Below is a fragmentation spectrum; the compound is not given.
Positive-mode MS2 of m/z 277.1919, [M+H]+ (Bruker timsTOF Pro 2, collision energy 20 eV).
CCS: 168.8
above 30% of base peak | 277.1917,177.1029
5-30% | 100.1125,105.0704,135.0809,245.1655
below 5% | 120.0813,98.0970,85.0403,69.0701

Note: [M+H]+ assumed; M = 277.1919 - 1.0073 = 276.1846 Da.
10 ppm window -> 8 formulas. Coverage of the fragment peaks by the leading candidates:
C13H25FN2O3 -1.1 ppm, 18%
C16H24N2O2 +3.1 ppm, 100%
C11H25ClN6 +6.2 ppm, 82%
C9H21FN8O +8.6 ppm, 77%
Discriminating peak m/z 245.1655: C16H24N2O2 explains as C15H21N2O+; C11H25ClN6 has no candidate.
Chosen: C16H24N2O2. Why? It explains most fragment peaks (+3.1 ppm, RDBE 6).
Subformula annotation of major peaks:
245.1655 C15H21N2O+, loss of methanol (CH4O)
177.1029 C10H13N2O+, loss of C6H12O
135.0809 C9H11O+, loss of C7H14N2O
120.0813 C8H10N+, loss of C8H15NO2
105.0704 C8H9+, loss of C8H16N2O2
100.1125 C6H14N+, loss of C10H11NO2
Fragment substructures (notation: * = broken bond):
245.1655 *Cc1cccc(CNC(=O)N(C)C(C)C2CC2)c1
177.1029 *Cc1cccc(CNC(=O)N(*)C)c1
135.0809 *Cc1cccc(COC)c1
120.0813 *Cc1cccc(CN*)c1
In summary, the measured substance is COCc1cccc(CNC(=O)N(C)C(C)C2CC2)c1, of composition C16H24N2O2.
Exact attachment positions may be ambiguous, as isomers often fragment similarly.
